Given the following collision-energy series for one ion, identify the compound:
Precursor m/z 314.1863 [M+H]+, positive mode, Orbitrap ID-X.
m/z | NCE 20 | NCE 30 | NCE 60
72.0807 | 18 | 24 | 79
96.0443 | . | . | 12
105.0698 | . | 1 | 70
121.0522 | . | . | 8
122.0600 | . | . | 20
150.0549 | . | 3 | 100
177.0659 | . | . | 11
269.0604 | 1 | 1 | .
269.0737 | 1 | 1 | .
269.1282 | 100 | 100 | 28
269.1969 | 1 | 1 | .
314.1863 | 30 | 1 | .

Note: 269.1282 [C16H17N2O2+] is the top peak at low CE, replaced by 150.0549 [C8H8NO2+] once the energy is high.
Major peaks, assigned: 269.1282 C16H17N2O2+, 177.0659 C9H9N2O2+, 150.0549 C8H8NO2+, 122.0600 C7H8NO+, 105.0698 C8H9+, 96.0443 C5H6NO+, 72.0807 C4H10N+. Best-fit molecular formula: C18H23N3O2. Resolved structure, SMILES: Cc1cccc(CNC(=O)c2ccc(=O)n(CCN(C)C)c2)c1. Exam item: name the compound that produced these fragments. 1-[2-(DIMETHYLAMINO)ETHYL]-N-[(3-METHYLPHENYL)METHYL]-6-OXO-1,6-DIHYDROPYRIDINE-3-CARBOXAMIDE.
